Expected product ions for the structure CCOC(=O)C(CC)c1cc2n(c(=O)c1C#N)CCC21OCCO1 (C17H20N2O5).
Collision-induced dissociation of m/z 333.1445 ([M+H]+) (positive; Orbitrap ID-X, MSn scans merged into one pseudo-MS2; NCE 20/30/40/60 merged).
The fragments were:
104.049 -- 14
117.045 -- 5 = C7H5N2+
131.060 -- 25 = C8H7N2+
132.044 -- 11
150.055 -- 8
159.055 -- 10 = C9H7N2O+
177.066 -- 14 = C9H9N2O2+
205.061 -- 12 = C10H9N2O3+
231.076 -- 48 = C12H11N2O3+
232.097 -- 10 = C13H14NO3+
259.107 -- 100 = C14H15N2O3+
333.144 -- 33 = C17H21N2O5+
